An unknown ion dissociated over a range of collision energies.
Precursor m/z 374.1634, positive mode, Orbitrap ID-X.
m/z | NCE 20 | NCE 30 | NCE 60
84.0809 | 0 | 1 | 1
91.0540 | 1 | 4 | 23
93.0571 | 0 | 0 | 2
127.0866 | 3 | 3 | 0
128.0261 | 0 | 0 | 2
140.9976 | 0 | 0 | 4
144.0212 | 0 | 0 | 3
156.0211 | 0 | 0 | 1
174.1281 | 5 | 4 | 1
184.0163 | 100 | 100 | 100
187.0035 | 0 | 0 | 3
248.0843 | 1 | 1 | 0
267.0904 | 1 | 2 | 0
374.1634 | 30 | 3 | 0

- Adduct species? [M+H]+
- Formula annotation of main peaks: 184.0163 C8H7ClNO2+; 91.0540 C7H7+
- Suggest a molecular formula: C20H24ClN3O2
- Compound: Clebopride
- Suggested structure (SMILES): COc1cc(N)c(Cl)cc1C(=O)NC1CCN(Cc2ccccc2)CC1
